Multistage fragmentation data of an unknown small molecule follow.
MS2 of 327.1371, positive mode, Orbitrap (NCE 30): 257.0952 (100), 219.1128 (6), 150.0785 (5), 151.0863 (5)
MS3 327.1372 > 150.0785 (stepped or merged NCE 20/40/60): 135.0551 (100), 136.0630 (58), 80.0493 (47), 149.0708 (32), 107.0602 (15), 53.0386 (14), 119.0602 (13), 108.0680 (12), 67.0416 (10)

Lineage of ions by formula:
C15H23N2O4S+ -(C7H13O3S)-> C8H10N2O+
{"adduct": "[M+H]+", "formula": "C15H22N2O4S", "smiles": "CC(C)S(=O)(=O)Nc1ccc2c(c1)OCC(C)(C)C(=O)N2C"}
